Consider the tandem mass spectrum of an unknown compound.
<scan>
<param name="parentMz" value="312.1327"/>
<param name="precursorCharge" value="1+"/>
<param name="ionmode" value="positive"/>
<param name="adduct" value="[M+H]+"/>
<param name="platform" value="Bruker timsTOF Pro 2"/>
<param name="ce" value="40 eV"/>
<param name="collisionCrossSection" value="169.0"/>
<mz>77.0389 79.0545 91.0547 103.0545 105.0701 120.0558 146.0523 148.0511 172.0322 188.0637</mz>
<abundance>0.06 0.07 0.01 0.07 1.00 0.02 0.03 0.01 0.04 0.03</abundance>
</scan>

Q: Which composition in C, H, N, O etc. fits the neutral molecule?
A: C15H16F3N3O
Q: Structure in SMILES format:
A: CC(CC(=O)Nc1cn(C)nc1C(F)(F)F)c1ccccc1
